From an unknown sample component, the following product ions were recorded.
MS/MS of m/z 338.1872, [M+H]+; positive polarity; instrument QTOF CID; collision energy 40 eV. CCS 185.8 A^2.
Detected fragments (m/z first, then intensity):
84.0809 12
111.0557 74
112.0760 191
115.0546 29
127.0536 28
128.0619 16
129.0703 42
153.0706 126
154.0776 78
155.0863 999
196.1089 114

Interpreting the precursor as [M+H]+ gives M = 338.1872 - 1.0073, i.e. 337.1799 Da.
Formula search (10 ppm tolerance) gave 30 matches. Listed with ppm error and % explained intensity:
C11H25FN7O2P +2.3 ppm, 96%
C20H23N3O2 +2.7 ppm, 98%
C10H21F2N9O2 +3.8 ppm, 96%
Most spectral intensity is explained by C20H23N3O2; it sits at +2.7 ppm with RDBE 11.
Top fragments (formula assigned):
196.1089 C9H14N3O2+, loss of C11H10
155.0863 C12H11+, loss of C8H13N3O2
154.0776 C12H10+, loss of C8H14N3O2
153.0706 C12H9+, loss of C8H15N3O2
129.0703 C10H9+, loss of C10H15N3O2
112.0760 C6H10NO+, loss of C14H14N2O
111.0557 C5H7N2O+, loss of C15H17NO
Substructure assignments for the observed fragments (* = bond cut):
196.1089 *CN1CC(C)OC(c2nnc(C)o2)C1
155.0863 *CCc1ccc2ccccc2c1
154.0776 *CCc1ccc2ccccc2c1
153.0706 *CCc1ccc2ccccc2c1
Annotation: Cc1nnc(C2CN(CCc3ccc4ccccc4c3)CC(C)O2)o1, C20H23N3O2
